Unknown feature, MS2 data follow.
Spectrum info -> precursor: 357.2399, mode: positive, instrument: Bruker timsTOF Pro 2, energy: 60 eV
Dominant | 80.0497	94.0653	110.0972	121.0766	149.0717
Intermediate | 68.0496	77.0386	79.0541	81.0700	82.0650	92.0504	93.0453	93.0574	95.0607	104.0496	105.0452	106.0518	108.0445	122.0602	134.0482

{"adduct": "[M+H]+", "formula": "C19H28N6O", "smiles": "CN(C(=O)C1CC1c1cnn(C)c1)C1CCN(CCn2cccn2)CC1"}
